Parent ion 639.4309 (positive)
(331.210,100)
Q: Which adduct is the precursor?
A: [2M+Na]+
Q: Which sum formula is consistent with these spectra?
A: C16H28N4O2
Q: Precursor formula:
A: C32H56N8NaO4+
Q: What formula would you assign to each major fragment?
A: 331.210 C16H28N4NaO2+
Q: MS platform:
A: Bruker timsTOF Pro 2
Q: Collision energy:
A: stepped 20/40/60 eV
Q: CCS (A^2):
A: 258.4
